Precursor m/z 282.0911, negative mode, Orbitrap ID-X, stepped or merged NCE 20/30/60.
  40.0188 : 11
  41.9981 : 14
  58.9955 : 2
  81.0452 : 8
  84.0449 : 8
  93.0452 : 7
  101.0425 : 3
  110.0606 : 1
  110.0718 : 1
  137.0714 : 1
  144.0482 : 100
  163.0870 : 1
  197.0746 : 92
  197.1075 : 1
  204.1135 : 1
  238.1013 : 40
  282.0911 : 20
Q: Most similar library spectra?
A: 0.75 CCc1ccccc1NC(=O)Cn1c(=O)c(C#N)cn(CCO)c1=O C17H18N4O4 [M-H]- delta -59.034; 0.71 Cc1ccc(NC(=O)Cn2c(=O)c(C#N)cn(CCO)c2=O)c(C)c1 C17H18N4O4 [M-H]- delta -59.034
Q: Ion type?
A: [M-H]-
Q: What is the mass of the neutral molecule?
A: 283.0991
Q: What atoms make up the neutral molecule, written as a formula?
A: C12H17N3O3S
Q: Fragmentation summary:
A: 238.1013 C11H16N3OS-, 144.0482 C6H10NOS-, 41.9981 CNO-
Q: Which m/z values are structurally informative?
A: 41.9981 = cyanate
Q: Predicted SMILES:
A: O=C(O)c1cc(CCNC(=O)C2CCSCC2)[nH]n1
